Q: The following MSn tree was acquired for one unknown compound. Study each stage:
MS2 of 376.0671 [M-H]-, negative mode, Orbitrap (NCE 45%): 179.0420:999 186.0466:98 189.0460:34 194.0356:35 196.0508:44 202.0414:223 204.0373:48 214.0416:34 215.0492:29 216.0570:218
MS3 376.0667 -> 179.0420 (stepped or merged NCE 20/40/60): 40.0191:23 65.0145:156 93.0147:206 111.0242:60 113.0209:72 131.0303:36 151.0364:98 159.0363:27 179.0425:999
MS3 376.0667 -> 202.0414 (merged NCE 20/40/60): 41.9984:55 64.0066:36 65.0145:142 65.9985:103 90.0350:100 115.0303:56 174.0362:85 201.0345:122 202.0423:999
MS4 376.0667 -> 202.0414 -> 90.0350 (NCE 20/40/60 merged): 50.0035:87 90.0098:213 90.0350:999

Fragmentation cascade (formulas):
C18H13ClF2N3O2- -(C9H8ClNO2)-> C9H5F2N2-
Q: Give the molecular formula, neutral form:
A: C18H14ClF2N3O2
Q: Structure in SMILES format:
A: O=C(NCC(O)c1cccc(Cl)c1)c1cn[nH]c1-c1c(F)cccc1F
